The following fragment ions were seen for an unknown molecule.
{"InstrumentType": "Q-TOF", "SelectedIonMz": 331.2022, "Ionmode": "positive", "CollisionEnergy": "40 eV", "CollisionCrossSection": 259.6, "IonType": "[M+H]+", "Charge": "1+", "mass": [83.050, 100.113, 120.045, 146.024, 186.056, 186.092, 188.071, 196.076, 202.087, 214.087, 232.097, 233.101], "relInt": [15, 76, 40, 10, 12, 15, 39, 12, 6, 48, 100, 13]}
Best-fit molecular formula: C19H26N2O3
Which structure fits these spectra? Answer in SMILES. CC1CCN(C(=O)c2ccccc2NC(=O)C2CCOCC2)CC1
Exam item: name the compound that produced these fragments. N-[2-(4-methylpiperidine-1-carbonyl)phenyl]oxane-4-carboxamide
